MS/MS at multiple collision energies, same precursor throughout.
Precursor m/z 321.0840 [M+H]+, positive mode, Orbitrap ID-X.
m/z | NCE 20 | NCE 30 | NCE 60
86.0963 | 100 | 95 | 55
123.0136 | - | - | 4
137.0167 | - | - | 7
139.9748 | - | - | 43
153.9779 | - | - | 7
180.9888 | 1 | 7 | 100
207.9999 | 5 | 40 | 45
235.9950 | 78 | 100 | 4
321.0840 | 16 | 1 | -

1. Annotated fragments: 235.9950 C9H6N3OS2+, 207.9999 C8H6N3S2+, 86.0963 C5H12N+
2. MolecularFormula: C14H16N4OS2
3. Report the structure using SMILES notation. Oc1c(C(c2ccsc2)N2CCCCC2)sc2ncnn12
